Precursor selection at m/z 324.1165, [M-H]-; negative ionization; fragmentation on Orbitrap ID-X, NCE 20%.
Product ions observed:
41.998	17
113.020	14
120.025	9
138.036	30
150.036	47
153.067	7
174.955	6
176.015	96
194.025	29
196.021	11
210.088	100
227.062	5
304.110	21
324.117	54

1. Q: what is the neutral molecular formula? C15H17F2N3O3
2. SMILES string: CC1CN(C(=O)CNC(=O)c2ccc(F)cc2F)CC(=O)N1C
